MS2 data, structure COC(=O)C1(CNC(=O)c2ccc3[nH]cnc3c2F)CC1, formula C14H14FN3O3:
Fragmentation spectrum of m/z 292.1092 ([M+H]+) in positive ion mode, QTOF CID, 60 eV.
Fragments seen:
[135.0359,100] C7H4FN2+
[108.0249,70]
[163.0319,59] C8H4FN2O+
[115.0299,7]
[81.0146,4]
[88.0189,3]
CCS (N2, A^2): 164.9
